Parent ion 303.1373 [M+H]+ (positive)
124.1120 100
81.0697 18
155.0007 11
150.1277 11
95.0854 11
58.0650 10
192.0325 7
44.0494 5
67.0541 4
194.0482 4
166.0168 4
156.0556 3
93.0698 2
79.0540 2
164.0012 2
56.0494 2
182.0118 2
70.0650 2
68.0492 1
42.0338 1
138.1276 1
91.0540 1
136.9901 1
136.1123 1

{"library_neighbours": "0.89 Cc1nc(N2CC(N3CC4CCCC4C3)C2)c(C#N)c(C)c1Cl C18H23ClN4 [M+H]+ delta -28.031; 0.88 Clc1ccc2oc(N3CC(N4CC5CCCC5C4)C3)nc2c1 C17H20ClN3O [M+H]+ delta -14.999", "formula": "C16H19ClN4", "instrument": "Orbitrap ID-X", "collision_energy": "NCE 60%"}
